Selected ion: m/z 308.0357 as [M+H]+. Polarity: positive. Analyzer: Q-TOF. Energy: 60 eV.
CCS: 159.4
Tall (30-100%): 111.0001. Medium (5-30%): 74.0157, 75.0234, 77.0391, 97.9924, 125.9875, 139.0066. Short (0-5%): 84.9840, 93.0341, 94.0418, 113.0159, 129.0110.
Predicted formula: C11H14ClNO5S. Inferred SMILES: COc1ccc(Cl)cc1S(=O)(=O)N(C)CCC(=O)O.
